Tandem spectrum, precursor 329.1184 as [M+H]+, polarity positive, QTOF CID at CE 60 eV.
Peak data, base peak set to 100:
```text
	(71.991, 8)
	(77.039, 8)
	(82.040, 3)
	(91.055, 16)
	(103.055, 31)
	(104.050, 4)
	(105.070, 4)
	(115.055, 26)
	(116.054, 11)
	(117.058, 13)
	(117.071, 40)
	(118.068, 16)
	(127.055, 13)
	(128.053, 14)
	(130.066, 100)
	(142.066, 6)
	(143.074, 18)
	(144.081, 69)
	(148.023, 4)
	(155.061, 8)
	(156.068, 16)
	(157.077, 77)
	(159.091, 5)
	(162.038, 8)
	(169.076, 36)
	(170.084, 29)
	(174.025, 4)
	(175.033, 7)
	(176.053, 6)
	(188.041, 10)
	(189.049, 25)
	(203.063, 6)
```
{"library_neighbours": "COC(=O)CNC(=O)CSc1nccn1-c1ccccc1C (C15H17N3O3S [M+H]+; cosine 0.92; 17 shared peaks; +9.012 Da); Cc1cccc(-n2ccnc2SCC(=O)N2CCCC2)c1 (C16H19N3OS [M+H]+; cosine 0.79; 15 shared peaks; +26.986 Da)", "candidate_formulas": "C15H16N6OS (+1.5 ppm), C13H23Cl2FN2O2 (-2.9 ppm), C8H18F5N4O2P (+7.2 ppm), C11H18F2N2O7 (+8.9 ppm), C19H18ClFN2 (-9.5 ppm); 65 CHNOPSFCl formulas within 10 ppm", "formula": "C15H16N6OS", "precursor_ion": "C15H17N6OS+", "fragments": "189.049 C10H9N2S+; 188.041 C10H8N2S+; 157.077 C10H9N2+; 156.068 C10H8N2+; 91.055 C7H7+", "smiles": "Cc1ccccc1-n1ccnc1SCC(=O)NCc1c[nH]nn1"}
